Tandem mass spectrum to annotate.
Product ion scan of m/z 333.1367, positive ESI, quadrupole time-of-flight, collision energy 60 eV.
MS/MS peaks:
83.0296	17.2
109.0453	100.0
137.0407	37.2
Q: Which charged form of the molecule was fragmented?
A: [M+H]+
Q: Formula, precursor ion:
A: C16H18FN4O3+
Q: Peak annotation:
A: 137.0407 C8H6FO+; 109.0453 C7H6F+
Q: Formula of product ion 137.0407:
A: C8H6FO+
Q: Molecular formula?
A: C16H17FN4O3
Q: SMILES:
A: Cc1cc(F)ccc1C(=O)NC1CC(C(=O)O)CC1n1ccnn1
Q: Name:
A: (3R,4S)-3-(4-fluoro-2-methylbenzamido)-4-(1H-1,2,3-triazol-1-yl)cyclopentane-1-carboxylic acid
